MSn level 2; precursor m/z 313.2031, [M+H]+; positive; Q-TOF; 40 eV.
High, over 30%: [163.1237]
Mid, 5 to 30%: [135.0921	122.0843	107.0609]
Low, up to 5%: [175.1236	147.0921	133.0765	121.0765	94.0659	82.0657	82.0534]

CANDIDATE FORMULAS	C10H26ClFN8 (+1.7 ppm), C18H24N4O (+2.6 ppm), C8H25FN10S (-3.3 ppm), C17H29ClN2O (-3.3 ppm), C17H28O5 (+6.9 ppm); 19 CHNOPSFCl formulas within 10 ppm
FORMULA	C18H24N4O
FRAGMENTS	163.1237 C10H15N2+; 122.0843 C7H10N2+; 107.0609 C6H7N2+
SMILES	CC1CC(C#N)(C(=O)N2CC(C)(C)C2c2nccn2C2CC2)C1
